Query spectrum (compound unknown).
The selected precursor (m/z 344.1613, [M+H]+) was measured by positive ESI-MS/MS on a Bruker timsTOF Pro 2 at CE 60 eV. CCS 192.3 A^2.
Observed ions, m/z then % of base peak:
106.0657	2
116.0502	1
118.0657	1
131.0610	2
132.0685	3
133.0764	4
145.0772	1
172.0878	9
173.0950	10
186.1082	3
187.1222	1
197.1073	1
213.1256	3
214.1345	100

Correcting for [M+H]+, the parent compound comes out at 344.1613 - 1.0073 = 343.1540 Da.
Searched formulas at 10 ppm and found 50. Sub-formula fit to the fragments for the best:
C18H21N3O4 +2.4 ppm, 98%
C16H18FN7O -4.8 ppm, 100%
C12H22N7O3P +5.4 ppm, 100%
No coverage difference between C18H21N3O4 and C16H18FN7O was observed; formula = C18H21N3O4 (+2.4 ppm, RDBE 10).
What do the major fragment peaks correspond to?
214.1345 C13H16N3+, loss of C5H6O4
172.0878 C10H10N3+, loss of C8H12O4
Which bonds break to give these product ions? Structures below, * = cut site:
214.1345 *Nc1cccc(-c2cn3c(n2)CCCC3)c1
The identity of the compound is COC(C)(C(=O)O)C(=O)Nc1cccc(-c2cn3c(n2)CCCC3)c1, formula C18H21N3O4.
